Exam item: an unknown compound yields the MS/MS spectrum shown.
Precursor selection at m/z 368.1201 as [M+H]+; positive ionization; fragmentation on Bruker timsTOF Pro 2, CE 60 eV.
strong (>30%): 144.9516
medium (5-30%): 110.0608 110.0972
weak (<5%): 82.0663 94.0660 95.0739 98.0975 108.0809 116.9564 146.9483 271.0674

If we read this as [M+H]+, the neutral should be 368.1201 - 1.0073 = 367.1128 Da.
formula_candidates=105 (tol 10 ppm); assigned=C17H22ClN3O2S; error=+1.9 ppm; rdbe=8
Working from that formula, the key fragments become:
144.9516 C5H2ClOS+, loss of C12H21N3O
110.0972 C7H12N+, loss of C10H11ClN2O2S
110.0608 C6H8NO+, loss of C11H15ClN2OS
ID: Cc1nc(CN2CCC(CNC(=O)c3sccc3Cl)CC2)oc1C  FORMULA: C17H22ClN3O2S
